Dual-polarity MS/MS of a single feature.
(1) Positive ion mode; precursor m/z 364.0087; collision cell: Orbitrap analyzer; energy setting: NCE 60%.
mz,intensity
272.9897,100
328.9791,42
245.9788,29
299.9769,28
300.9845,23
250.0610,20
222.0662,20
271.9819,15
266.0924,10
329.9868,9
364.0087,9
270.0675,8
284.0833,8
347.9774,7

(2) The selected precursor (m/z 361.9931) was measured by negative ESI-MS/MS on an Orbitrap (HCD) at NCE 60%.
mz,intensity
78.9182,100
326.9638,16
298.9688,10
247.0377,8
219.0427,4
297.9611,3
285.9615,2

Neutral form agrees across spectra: 363.0014 from 364.0087 as [M+H]+; 363.0004 from 361.9931 as [M-H]-.
1. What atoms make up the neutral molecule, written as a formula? C15H11BrFN3O2
2. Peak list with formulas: from the [M+H]+ precursor, 329.9868 C14H9BrN3O2+; 328.9791 C14H8BrN3O2+; 299.9769 C13H7BrN3O+; 266.0924 C15H12N3O2+; 250.0610 C14H8N3O2+
3. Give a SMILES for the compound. COc1cc2c(Nc3ccc(Br)cc3F)ncnc2cc1O
